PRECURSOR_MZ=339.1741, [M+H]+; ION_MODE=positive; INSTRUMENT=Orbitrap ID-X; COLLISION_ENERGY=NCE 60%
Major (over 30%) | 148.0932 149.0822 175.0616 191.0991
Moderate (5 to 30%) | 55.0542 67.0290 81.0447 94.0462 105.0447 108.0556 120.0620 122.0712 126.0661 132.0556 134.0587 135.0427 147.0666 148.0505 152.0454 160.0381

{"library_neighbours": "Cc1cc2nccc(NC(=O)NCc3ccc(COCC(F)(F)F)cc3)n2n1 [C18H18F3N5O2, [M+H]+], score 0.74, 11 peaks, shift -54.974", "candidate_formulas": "C17H23F5O (-0.2 ppm), C15H20F2N6O (+0.5 ppm), C18H19FN6 (+3.8 ppm), C11H27N6O2PS (+4.3 ppm); 24 CHNOPSFCl formulas within 5 ppm", "formula": "C15H20F2N6O", "groups": "tertiary amine, urea, piperidine, pyrazole, pyrimidine", "smiles": "Cc1cc2nccc(NC(=O)NC3CCN(CC(F)F)CC3)n2n1"}
